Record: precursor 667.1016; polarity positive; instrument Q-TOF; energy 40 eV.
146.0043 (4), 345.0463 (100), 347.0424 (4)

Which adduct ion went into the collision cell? [2M+Na]+. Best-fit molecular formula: C13H14N4O2S2. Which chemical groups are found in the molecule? thioether, thiophene. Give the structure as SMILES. Cc1ccsc1-c1nnc(SCc2noc(C(C)C)n2)o1.
